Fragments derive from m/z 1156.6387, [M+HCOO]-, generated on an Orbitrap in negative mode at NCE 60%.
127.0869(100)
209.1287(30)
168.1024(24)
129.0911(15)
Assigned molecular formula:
C57H89N7O15
Compound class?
Organic acids and derivatives > Peptidomimetics
Structure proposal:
CCC(C)C1NC(=O)C(NC(=O)C(CC(C)C)N(C)C(=O)C2CCCN2C(=O)C(C)O)C(C)OC(=O)C(Cc2ccc(OC)cc2)N(C)C(=O)C2CCCN2C(=O)C(CC(C)C)NC(=O)C(C)C(=O)C(C(C)C)OC(=O)CC1O
Title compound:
Didemnin B
Note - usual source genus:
Trididemnum
